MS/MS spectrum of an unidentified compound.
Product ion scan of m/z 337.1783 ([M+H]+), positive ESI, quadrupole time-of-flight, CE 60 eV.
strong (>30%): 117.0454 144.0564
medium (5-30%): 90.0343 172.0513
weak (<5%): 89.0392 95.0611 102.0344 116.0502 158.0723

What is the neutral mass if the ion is [M+H]+? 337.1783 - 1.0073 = 336.1710 Da.
There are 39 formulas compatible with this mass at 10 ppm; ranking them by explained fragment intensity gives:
C15H21FN6O2 +0.1 ppm, 100%
C16H25N4O2P -1.5 ppm, 100%
C18H20N6O +3.5 ppm, 100%
C15H24N6OS -6.6 ppm, 100%
C17H24N2O5 +7.4 ppm, 100%
Fragments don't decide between C18H20N6O and C17H24N2O5 here. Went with C18H20N6O (+3.5 ppm, RDBE 12).
Going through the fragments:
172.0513 C9H6N3O+, loss of C9H15N3
144.0564 C8H6N3+, loss of C10H15N3O
117.0454 C7H5N2+, loss of C11H16N4O
102.0344 C7H4N+, loss of C11H17N5O
90.0343 C6H4N+, loss of C12H17N5O
Fragment-to-structure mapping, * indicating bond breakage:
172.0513 *C(=O)c1cccc(-c2ncn[nH]2)c1
144.0564 *c1cccc(-c2ncn[nH]2)c1
This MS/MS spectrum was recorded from Cn1nccc1C1CCCN(C(=O)c2cccc(-c3ncn[nH]3)c2)C1, which has the formula C18H20N6O.
